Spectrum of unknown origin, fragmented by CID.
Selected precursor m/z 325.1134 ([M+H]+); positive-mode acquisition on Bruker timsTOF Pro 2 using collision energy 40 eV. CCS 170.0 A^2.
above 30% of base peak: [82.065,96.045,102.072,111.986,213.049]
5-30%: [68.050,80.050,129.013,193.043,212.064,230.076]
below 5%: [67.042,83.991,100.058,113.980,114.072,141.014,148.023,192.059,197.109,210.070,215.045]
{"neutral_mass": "324.1056", "precursor_ion": "C14H18FN4O2S+", "fragments": "230.076 C9H13FN3OS+, 213.049 C9H10FN2OS+, 212.064 C9H11FN3S+, 111.986 C4H2NOS+, 102.072 C5H9FN+, 82.065 C5H8N+, 80.050 C5H6N+, 68.050 C4H6N+", "formula": "C14H17FN4O2S", "groups": "amide, tertiary amine, pyrrolidine", "smiles": "Cc1oncc1CN1CC(F)CC1CNC(=O)c1ccsn1"}
